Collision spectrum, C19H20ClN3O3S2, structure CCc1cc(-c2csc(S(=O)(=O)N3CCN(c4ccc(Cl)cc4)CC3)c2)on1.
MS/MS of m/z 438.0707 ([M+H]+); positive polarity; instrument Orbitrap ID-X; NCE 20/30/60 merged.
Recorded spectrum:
- strong, 30-100%: 154.0416 [C8H9ClN+],196.0760
- medium, 5-30%: 195.0682 [C10H12ClN2+],438.0703 [C19H21ClN3O3S2+]
